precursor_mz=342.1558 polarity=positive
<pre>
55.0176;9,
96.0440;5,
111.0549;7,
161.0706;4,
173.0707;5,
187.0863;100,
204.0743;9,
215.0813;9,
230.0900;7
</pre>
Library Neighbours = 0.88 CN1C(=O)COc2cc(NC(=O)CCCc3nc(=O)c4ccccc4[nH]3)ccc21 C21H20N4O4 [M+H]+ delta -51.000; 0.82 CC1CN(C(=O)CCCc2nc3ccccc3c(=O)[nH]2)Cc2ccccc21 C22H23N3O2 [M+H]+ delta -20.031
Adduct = [M+H]+
Candidate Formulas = C17H19N5O3 (-0.8 ppm), C14H23ClF3N3O (+1.0 ppm), C13H23F3N3O2P (+1.5 ppm), C12H28ClN5S2 (+3.1 ppm), C10H25ClN7O2P (-3.1 ppm); 21 CHNOPSFCl formulas within 5 ppm
Formula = C17H19N5O3
Fragments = 215.0813 C12H11N2O2+, 187.0863 C11H11N2O+, 55.0176 C3H3O+
Rdbe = 11
Smiles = Cc1noc(CCNC(=O)CCCc2nc(=O)c3ccccc3[nH]2)n1
Instrument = Orbitrap ID-X
Collision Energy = NCE 60
